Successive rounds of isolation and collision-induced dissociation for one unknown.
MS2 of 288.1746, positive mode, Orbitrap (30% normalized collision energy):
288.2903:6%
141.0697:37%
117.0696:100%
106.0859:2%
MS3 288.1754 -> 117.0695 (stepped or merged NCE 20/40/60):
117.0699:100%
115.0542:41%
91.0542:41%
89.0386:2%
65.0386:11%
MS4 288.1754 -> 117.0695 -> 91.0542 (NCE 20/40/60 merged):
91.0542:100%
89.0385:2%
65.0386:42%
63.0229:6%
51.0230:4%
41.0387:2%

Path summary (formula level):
C21H22N+ -(C12H13N)-> C9H9+ -(C2H2)-> C7H7+
Anyone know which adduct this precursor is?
[M+H]+
Formula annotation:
C21H21N
Q: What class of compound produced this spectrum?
Naphthalenes
Suggested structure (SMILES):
CN(CC=Cc1ccccc1)Cc1cccc2ccccc12
Assigned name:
Naftifine
